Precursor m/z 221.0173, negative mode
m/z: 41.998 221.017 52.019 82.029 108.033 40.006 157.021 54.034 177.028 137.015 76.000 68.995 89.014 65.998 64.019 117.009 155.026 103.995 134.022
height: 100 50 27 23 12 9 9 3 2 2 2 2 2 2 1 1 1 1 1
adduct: [M-H]-
formula: C7H5F3N2O3
fragments: 157.021 C6H3F2N2O-; 108.033 C5H4N2O-; 40.006 CN2-
groups: carboxylic acid; trifluoromethyl
smiles: O=C(O)C1CC1c1nc(C(F)(F)F)no1
instrument: Orbitrap ID-X
collision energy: NCE 20/30/60 merged
